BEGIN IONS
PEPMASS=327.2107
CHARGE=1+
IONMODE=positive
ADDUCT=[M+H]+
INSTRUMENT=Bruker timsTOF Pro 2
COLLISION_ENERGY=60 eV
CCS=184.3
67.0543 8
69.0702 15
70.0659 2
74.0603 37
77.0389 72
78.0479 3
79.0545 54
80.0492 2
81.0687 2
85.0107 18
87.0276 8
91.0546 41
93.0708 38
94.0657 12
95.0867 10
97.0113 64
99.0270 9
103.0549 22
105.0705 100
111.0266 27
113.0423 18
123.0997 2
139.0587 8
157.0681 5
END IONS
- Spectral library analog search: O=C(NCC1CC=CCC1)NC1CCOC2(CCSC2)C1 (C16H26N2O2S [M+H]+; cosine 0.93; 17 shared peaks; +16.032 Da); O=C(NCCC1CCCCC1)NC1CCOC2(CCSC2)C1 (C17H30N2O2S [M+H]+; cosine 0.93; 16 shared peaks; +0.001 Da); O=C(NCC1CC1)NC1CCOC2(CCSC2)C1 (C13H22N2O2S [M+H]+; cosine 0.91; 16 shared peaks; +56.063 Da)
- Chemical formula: C17H30N2O2S
- Molecular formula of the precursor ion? C17H31N2O2S+
- Fragment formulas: 105.0705 C8H9+, 97.0113 C5H5S+, 91.0546 C7H7+, 79.0545 C6H7+, 77.0389 C6H5+
- Structure, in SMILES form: C1CCCCCCC1NC(=O)NC1CCOC2(CCSC2)C1
